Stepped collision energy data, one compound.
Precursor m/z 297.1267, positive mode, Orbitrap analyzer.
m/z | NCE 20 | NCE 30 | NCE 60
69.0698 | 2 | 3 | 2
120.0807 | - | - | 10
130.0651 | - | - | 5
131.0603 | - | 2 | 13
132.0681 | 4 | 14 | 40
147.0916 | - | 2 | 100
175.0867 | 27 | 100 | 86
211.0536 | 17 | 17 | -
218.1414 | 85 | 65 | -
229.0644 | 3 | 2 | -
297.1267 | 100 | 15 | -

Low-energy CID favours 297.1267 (C14H21N2O3S+), whereas high-energy CID favours 147.0916 (C9H11N2+).
ADDUCT	[M+H]+
FORMULA	C14H20N2O3S
SMILES	Cc1cccc(C2=NC(C(C)C)CO2)c1NS(C)(=O)=O
